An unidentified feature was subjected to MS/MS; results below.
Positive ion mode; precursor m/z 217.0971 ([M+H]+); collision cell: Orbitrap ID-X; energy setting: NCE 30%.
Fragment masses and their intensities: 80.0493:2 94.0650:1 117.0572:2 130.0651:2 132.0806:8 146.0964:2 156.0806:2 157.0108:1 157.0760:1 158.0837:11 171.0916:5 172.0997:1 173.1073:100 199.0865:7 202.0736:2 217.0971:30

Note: [M+H]+ assumed; M = 217.0971 - 1.0073 = 216.0898 Da.
Within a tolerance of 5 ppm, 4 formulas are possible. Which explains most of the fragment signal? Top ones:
C12H12N2O2 -0.3 ppm, 99%
C9H16ClF3 +2.6 ppm, 0%
C7H13ClN6 +3.7 ppm, 2%
Only C12H12N2O2 explains m/z 173.1073, assigning it to C11H13N2+; C7H13ClN6 does not.
Scoring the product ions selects C12H12N2O2 (mass error -0.3 ppm, RDBE 8).
Can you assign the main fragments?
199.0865 C12H11N2O+, loss of water (H2O)
173.1073 C11H13N2+, loss of carbon dioxide (CO2)
171.0916 C11H11N2+, loss of formic acid (or H2O + CO) (CH2O2)
158.0837 C10H10N2+, loss of C2H3O2
Answer: C12H12N2O2, Cc1cc(C(=O)O)c(C)n1-c1cccnc1
